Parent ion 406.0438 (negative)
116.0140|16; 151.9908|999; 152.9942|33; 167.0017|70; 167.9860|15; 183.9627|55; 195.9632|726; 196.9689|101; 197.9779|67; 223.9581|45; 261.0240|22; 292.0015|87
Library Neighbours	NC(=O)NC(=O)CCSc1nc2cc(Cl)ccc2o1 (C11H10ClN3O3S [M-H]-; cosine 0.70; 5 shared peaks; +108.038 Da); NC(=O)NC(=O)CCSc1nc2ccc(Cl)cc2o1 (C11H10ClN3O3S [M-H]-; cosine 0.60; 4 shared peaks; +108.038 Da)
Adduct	[M-H]-
Candidate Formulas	C18H15ClFN3O3S (+1.0 ppm), C16H17ClF2NO5P (+2.4 ppm), C13H17F4NO5S2 (+6.5 ppm), C14H19FN3O4PS2 (-6.8 ppm), C16H15ClN5O4P (-9.7 ppm); 231 CHNOPSFCl formulas within 10 ppm
Formula	C18H15ClFN3O3S
Fragments	195.9632 C8H3ClNOS-, 183.9627 C7H3ClNOS-, 151.9908 C7H3ClNO-
Smiles	NC(=O)CCN(C(=O)CSc1nc2cc(Cl)ccc2o1)c1ccc(F)cc1
Instrument	Bruker timsTOF Pro 2
Collision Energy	40 eV
Ccs	196.2
